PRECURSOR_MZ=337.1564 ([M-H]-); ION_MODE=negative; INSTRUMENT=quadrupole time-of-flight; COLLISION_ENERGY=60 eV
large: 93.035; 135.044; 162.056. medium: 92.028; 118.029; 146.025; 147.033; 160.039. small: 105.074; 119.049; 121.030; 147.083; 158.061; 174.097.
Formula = C20H22N2O3
Smiles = Cc1cccc(C(=O)N2CCN(C(=O)c3cccc(O)c3)CC2)c1C
Name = 3-[4-(2,3-dimethylbenzoyl)piperazine-1-carbonyl]phenol
